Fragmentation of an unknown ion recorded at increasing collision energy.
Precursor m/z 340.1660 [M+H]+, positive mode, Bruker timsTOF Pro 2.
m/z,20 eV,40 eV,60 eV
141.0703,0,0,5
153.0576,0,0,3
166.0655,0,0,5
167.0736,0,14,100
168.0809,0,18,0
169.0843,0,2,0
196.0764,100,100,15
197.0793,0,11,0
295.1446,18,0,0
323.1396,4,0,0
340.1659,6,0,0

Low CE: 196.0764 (C13H10NO+) most intense. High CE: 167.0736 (C12H9N+) most intense.
1. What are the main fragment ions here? 295.1446 C18H19N2O2+, 196.0764 C13H10NO+, 168.0809 C12H10N+, 167.0736 C12H9N+
2. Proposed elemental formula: C19H21N3O3
3. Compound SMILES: COC1CC(C(N)=O)N(C(=O)c2cccc(-c3ccccn3)c2C)C1
